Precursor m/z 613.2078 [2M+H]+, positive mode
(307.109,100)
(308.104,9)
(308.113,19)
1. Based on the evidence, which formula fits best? C18H14N2O3
2. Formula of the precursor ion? C36H29N4O6+
3. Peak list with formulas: 307.109 C18H15N2O3+
4. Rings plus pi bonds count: 13
5. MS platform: Bruker timsTOF Pro 2
6. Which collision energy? 20 eV
7. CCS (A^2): 281.7
